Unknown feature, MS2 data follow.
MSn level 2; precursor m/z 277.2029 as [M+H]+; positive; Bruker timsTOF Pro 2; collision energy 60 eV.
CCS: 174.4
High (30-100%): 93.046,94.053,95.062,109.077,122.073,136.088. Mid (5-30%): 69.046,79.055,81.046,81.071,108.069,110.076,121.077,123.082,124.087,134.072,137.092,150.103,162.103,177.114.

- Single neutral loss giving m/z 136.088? C8H15NO
- Molecular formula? C15H24N4O
- Calculate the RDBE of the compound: 6
- Can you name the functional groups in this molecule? tertiary amine, aniline nitrogen, piperazine, pyrimidine
- SMILES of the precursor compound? Cc1nccc(N2CCN(CCC3CCCO3)CC2)n1
